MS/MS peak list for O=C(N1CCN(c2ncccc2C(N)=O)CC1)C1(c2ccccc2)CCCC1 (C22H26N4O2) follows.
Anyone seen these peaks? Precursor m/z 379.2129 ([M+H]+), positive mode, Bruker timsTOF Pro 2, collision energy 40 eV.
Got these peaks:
big peaks [over 30%]: 91.055 [C7H7+] 145.102 [C11H13+]
mid-size peaks [5 to 30%]: 190.098 [C10H12N3O+]
small peaks [up to 5%]: 135.056 [C7H7N2O+] 207.125 [C10H15N4O+]
CCS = 191.6
